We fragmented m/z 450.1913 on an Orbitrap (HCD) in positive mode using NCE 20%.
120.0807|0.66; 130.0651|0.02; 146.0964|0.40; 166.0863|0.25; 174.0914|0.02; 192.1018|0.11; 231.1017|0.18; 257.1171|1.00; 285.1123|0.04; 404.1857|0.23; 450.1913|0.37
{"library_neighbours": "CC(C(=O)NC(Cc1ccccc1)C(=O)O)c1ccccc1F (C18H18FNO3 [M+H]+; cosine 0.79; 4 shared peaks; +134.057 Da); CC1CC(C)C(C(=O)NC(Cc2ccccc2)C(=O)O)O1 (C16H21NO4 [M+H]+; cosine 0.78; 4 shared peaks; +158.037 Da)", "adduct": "[M+H]+", "neutral_mass": "449.1838", "candidate_formulas": "C26H27NO6 (+0.4 ppm), C13H26F3N7O7 (-1.2 ppm), C20H33Cl2N3O4 (-1.8 ppm); 88 CHNOPSFCl formulas within 5 ppm", "formula": "C26H27NO6", "class": "Carboxylic acids and derivatives / Amino acids, peptides, and analogues", "groups": "carboxylic acid, amide, benzene ring", "smiles": "Cc1c(OC(C)C(=O)NC(Cc2ccccc2)C(=O)O)ccc2c3c(c(=O)oc12)CCCC3"}
